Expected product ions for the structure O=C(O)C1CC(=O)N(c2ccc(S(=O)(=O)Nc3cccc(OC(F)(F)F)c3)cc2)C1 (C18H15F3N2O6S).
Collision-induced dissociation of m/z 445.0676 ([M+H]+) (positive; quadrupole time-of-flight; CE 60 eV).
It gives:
Product m/z	Height	Annotation
77.0388	0.11	C6H5+
104.0500	0.15	C7H6N+
105.0578	0.60	C7H7N+
106.0659	1.00
117.0582	0.19
120.0449	0.16	C7H6NO+
130.0660	0.20
132.0813	0.12	C9H10N+
158.0613	0.16
160.0767	0.10
166.0658	0.22
167.0736	0.61
177.0405	0.12
182.0851	0.14
194.0842	0.09
195.0927	0.53
204.0667	0.42
205.0739	0.28
209.0718	0.13
221.1088	0.10
